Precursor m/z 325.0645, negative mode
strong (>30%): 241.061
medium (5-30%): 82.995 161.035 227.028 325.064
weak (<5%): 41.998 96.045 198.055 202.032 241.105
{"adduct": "[M-H]-", "formula": "C17H14N2O3S", "fragments": "241.061 C13H9N2O3-, 227.028 C12H7N2OS-, 161.035 C8H5N2O2-, 96.045 C5H6NO-, 82.995 C4H3S-", "groups": "amide; benzene ring; furan; thiophene", "smiles": "O=C(Nc1ccccc1C(=O)NCc1ccco1)c1cccs1", "instrument": "Orbitrap ID-X", "collision_energy": "30% (normalized)"}
